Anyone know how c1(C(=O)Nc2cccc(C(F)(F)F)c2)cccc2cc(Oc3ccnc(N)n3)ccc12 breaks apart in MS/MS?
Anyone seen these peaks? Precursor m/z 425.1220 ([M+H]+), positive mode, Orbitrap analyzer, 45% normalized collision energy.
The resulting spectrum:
- HIGH (>30%): 264.077	70.028
- MID (5-30%): 236.082	221.071	365.104	238.097	425.122	168.025	408.096	195.055	188.032	160.037
